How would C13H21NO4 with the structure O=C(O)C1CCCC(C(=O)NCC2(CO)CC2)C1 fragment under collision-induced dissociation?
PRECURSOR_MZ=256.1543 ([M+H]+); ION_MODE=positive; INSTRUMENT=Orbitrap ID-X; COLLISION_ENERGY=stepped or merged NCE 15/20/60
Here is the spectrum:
INTENSE (above 30% of base peak) at m/z 81.069 [C6H9+] 238.144 [C13H20NO3+].
MODERATE (5-30%) at m/z 67.054 [C5H7+] 79.054 [C6H7+] 84.081 [C5H10N+] 127.075 [C7H11O2+] 154.086 [C8H12NO2+] 155.070 [C8H11O3+] 220.133 [C13H18NO2+] 256.154 [C13H22NO4+].
FAINT (below 5%) at m/z 65.038 [C5H5+] 102.091 [C5H12NO+] 108.080 [C7H10N+].
